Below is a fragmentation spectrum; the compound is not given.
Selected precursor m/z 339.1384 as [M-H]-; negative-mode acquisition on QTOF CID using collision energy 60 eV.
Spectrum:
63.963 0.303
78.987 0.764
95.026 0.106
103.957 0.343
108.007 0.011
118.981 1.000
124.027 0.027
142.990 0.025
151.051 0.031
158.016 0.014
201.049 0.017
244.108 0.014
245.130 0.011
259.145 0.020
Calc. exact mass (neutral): 340.1457
Interpret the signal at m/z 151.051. C7H7N2O2-
Assign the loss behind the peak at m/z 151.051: C9H16O2S
What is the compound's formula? C16H24N2O4S
Connectivity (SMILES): CS(=O)(=O)Cc1nc(C(=O)NC2CC3CCC2(C)C3(C)C)co1
Name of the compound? 2-(methanesulfonylmethyl)-N-{1,7,7-trimethylbicyclo[2.2.1]heptan-2-yl}-1,3-oxazole-4-carboxamide
